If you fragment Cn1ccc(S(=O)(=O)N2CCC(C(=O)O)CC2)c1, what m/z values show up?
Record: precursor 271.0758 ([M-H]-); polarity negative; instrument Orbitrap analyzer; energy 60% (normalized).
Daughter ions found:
S > 30 %: 63.9620, 77.9651, 80.0502, 144.0123, 159.0232
M 5–30 %: 64.9698, 78.9730
